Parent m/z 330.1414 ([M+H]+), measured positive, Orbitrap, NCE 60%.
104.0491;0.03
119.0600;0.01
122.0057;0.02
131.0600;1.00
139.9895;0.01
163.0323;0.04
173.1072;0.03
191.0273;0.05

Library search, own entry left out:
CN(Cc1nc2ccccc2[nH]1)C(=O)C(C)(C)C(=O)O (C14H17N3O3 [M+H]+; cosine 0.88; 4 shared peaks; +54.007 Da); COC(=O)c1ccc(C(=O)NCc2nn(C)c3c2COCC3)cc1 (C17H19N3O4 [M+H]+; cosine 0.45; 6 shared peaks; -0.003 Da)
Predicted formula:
C18H17F2N3O
Parent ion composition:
C18H18F2N3O+
Formula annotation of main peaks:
173.1072 C11H13N2+, 131.0600 C8H7N2+
Propose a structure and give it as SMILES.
CC(C)n1nc(CNC(=O)c2ccc(F)c(F)c2)c2ccccc21
So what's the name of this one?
3,4-DIFLUORO-N-{[1-(PROPAN-2-YL)-1H-INDAZOL-3-YL]METHYL}BENZAMIDE
